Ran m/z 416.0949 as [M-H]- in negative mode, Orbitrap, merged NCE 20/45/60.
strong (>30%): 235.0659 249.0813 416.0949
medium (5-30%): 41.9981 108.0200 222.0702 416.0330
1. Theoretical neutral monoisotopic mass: 417.1026
2. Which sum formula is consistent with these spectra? C19H20ClN5O2S
3. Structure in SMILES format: Cc1ccc(Cl)cc1NC(=O)Cn1cnc2nc(N3CCCCC3)sc2c1=O
